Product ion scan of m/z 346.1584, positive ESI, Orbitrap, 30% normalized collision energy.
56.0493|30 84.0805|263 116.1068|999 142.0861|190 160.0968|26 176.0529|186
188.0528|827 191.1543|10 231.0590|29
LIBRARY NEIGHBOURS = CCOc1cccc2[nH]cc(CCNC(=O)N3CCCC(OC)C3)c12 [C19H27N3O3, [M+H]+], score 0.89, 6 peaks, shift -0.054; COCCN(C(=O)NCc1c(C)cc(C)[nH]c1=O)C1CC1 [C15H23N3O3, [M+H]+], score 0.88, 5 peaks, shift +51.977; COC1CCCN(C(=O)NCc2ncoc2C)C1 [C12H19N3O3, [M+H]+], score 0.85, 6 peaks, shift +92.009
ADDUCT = [M+H]+
FORMULA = C18H23N3O2S
PRECURSOR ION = C18H24N3O2S+
GROUPS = methoxy; urea; benzene ring; pyrrolidine; thiazole
SMILES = O=C(NCc1ccc(-c2csc(C)n2)cc1)N1CCC(COC)C1
